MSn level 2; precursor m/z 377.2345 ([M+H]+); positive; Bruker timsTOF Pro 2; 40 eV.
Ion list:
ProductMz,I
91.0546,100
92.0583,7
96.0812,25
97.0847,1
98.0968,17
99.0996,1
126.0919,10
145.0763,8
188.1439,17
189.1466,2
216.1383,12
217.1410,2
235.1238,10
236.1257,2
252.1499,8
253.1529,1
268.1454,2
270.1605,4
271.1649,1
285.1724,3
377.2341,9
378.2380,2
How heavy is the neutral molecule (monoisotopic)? 376.2263. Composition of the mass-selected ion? C23H29N4O+. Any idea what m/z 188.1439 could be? C13H18N+. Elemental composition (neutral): C23H28N4O. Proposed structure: CC1(C(=O)NCCc2ccc3cn[nH]c3c2)CCN(Cc2ccccc2)CC1. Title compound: 1-benzyl-N-[2-(1H-indazol-6-yl)ethyl]-4-methylpiperidine-4-carboxamide.
